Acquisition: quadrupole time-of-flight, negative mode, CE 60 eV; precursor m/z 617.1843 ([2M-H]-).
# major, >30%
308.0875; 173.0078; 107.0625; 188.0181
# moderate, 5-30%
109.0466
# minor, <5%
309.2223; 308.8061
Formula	C14H16FN3O2S
Name	2-[1-(4-fluoro-3-methylbenzenesulfonyl)pyrrolidin-3-yl]-1H-imidazole
Smiles	Cc1cc(S(=O)(=O)N2CCC(c3ncc[nH]3)C2)ccc1F
